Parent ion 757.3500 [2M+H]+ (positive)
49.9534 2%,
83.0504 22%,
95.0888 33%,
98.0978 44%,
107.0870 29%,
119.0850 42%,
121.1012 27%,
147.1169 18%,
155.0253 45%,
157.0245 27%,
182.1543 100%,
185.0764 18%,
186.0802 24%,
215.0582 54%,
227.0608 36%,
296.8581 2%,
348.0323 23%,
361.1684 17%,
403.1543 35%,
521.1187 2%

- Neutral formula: C20H27ClN2O3
- Substructure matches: methoxy, urea, benzene ring, aryl chloride
- Report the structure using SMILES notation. COc1cc(CNC(=O)N2CC3(CCC3)C2C2CCOCC2)ccc1Cl
- Instrument: Bruker timsTOF Pro 2
- CE: 60 eV
- Collision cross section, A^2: 263.3
